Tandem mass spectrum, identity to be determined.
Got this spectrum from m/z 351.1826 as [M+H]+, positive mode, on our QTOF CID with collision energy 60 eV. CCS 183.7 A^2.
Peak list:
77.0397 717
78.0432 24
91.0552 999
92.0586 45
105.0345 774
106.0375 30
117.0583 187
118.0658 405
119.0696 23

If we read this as [M+H]+, the neutral should be 351.1826 - 1.0073 = 350.1753 Da.
Formula: C20H22N4O2, +3.0 ppm, RDBE 12 (one of 45 candidates at 10 ppm).
Product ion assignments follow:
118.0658 C8H8N+, loss of C12H15N3O2
117.0583 C8H7N+, loss of C12H16N3O2
91.0552 C7H7+, loss of C13H16N4O2; benzyl/tropylium
77.0397 C6H5+, loss of C14H18N4O2; phenyl
Which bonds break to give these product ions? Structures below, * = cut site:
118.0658 *CNc1ccccc1C*
117.0583 *CNc1ccccc1C*
91.0552 *Cc1ccccc1*
77.0397 *c1ccccc1
Top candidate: 2-[(morpholin-4-yl)methyl]-N-[(5-phenyl-1,2,4-oxadiazol-3-yl)methyl]aniline, C20H22N4O2, SMILES c1ccc(-c2nc(CNc3ccccc3CN3CCOCC3)no2)cc1
